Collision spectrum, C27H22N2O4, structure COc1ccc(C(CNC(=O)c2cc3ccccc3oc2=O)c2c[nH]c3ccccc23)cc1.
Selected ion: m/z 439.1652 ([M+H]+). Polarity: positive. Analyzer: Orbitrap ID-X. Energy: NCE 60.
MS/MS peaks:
* 89.0383   2
* 129.0445   3
* 133.0646   7
* 145.0282   3
* 149.0835   2
* 173.0235   8
* 191.0338   100
